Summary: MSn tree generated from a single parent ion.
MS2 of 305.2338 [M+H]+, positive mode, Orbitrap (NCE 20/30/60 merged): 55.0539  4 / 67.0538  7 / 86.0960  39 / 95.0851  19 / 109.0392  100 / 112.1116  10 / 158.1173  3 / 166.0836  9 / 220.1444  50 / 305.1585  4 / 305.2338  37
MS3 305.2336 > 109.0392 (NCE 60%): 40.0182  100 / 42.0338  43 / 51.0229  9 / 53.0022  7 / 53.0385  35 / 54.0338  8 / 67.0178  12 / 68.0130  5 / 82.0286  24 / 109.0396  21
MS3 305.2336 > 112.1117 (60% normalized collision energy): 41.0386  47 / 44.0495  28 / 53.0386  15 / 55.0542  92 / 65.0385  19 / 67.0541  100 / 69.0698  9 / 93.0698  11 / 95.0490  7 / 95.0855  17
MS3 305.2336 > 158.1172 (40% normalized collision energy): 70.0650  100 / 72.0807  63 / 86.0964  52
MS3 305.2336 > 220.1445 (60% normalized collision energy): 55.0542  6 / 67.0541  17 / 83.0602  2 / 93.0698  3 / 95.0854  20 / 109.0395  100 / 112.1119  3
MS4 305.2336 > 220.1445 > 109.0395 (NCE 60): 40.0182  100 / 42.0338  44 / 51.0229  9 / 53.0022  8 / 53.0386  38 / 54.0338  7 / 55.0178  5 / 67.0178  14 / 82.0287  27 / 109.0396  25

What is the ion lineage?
C17H29N4O+ -(C12H24N2)-> C5H5N2O+
C17H29N4O+ -(C10H15N3O)-> C7H14N+
C17H29N4O+ -(C5H11N)-> C12H18N3O+ -(C7H13N)-> C5H5N2O+
Formula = C17H28N4O
Smiles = Cc1[nH]ncc1C(=O)NCC1(N2CCCCC2)CCCCC1
